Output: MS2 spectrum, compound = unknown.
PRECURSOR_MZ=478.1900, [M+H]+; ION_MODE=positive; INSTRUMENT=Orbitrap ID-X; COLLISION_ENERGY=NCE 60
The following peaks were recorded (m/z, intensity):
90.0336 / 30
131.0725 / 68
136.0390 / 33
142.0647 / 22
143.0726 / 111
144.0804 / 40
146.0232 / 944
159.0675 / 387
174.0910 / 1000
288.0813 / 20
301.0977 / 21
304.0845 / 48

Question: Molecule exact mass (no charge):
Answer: 477.1835
Question: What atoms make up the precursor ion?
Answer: C25H28N5O3S+
Question: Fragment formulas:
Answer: 174.0910 C11H12NO+; 146.0232 C8H4NO2+; 144.0804 C10H10N+; 143.0726 C10H9N+; 131.0725 C9H9N+; 90.0336 C6H4N+
Question: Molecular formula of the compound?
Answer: C25H27N5O3S
Question: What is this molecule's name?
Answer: N-(3-{[2-(5-METHOXY-1H-INDOL-3-YL)ETHYL]CARBAMOYL}PHENYL)-5-(2-METHYLPROPYL)-1,3,4-THIADIAZOLE-2-CARBOXAMIDE
Question: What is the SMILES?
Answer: COc1ccc2[nH]cc(CCNC(=O)c3cccc(NC(=O)c4nnc(CC(C)C)s4)c3)c2c1
